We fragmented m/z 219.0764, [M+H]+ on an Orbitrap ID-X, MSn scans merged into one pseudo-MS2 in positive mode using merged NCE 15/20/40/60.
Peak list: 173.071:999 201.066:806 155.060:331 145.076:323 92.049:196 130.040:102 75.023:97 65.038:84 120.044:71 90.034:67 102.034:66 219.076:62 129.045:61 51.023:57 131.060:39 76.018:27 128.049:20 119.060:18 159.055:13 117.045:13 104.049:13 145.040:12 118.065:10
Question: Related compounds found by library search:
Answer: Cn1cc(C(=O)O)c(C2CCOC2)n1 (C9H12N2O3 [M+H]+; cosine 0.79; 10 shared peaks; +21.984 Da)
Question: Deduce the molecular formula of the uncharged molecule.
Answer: C11H10N2O3
Question: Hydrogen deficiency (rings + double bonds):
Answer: 8
Question: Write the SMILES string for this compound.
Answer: O=C(O)CCc1nc2ccccc2[nH]c1=O
